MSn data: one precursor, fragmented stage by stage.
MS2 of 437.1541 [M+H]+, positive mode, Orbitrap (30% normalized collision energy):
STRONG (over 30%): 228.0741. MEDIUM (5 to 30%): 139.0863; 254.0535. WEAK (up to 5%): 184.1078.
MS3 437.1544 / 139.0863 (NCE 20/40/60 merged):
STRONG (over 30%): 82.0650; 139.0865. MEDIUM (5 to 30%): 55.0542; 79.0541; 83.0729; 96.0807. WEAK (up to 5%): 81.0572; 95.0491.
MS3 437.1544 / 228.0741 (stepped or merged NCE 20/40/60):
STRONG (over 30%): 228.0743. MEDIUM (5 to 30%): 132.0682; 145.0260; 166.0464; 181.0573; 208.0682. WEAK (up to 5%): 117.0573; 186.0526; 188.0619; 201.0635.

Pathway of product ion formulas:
C19H20F3N6O3+, minus C12H9F3N4O2 gives C7H11N2O+
C19H20F3N6O3+, minus C9H11N3O3 gives C10H9F3N3+
Deduce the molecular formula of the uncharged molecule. C19H19F3N6O3
Tentative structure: O=C(NCC1CCCC12NC(=O)NC2=O)Nc1ccn(-c2cccc(C(F)(F)F)c2)n1
